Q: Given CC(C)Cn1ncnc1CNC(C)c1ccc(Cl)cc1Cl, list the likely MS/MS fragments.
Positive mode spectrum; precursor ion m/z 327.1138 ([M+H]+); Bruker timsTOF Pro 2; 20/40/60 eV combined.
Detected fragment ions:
Peak: 70.041 / 0.20 = C2H4N3+ | Peak: 75.024 / 0.02 = C6H3+ | Peak: 82.041 / 0.11 = C3H4N3+ | Peak: 99.067 / 0.18 = C3H7N4+ | Peak: 101.039 / 0.12 = C8H5+ | Peak: 102.047 / 0.19 = C8H6+ | Peak: 126.103 / 0.35 = C6H12N3+ | Peak: 137.016 / 0.25 = C8H6Cl+ | Peak: 138.103 / 0.07 = C7H12N3+ | Peak: 155.130 / 1.00 = C7H15N4+ | Peak: 172.993 / 0.55 = C8H7Cl2+ | Peak: 202.019 / 0.03 = C9H10Cl2N+ | Peak: 327.114 / 0.14 = C15H21Cl2N4+
